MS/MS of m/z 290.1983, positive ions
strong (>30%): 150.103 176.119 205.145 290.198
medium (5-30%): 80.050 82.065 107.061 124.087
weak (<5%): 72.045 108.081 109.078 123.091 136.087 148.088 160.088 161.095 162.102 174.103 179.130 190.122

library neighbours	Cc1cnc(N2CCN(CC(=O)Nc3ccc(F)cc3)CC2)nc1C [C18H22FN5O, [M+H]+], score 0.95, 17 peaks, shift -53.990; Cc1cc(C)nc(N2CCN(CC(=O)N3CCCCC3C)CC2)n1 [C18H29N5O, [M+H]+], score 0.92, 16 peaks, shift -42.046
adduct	[M+H]+
candidate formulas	C12H24FN5O2 (-1.3 ppm), C15H23N5O (+2.6 ppm), C15H31NS2 (+4.3 ppm), C10H23F4N5 (+7.1 ppm); 8 CHNOPSFCl formulas within 10 ppm
formula	C15H23N5O
rdbe	7
smiles	C=CCNC(=O)CN1CCN(c2ncc(C)c(C)n2)CC1
instrument	Bruker timsTOF Pro 2
collision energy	stepped 20/40/60 eV
ccs	176.8
